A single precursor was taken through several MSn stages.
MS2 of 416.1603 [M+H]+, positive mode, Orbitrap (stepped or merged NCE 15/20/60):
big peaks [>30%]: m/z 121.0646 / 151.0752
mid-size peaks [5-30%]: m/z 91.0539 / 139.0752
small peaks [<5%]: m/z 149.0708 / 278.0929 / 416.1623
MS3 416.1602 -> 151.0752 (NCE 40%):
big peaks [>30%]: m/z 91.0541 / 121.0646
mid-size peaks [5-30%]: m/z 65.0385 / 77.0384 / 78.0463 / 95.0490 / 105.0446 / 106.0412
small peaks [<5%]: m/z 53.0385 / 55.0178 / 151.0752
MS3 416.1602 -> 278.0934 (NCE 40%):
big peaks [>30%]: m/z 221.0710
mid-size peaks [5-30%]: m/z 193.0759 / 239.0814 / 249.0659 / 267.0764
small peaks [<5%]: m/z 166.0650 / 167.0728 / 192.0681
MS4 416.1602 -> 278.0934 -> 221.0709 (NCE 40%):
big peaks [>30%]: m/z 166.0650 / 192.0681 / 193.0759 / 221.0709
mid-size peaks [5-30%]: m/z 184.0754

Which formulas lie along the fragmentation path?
C24H22N3O4+ -(C15H11N3O2)-> C9H11O2+
C24H22N3O4+ -(C8H10O2)-> C16H12N3O2+ -(C2H3NO)-> C14H9N2O+
Question: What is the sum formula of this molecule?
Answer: C24H21N3O4
Question: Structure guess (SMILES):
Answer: COc1ccc(CNC(=O)c2nn(-c3ccccc3)c3ccccc3c2=O)c(OC)c1
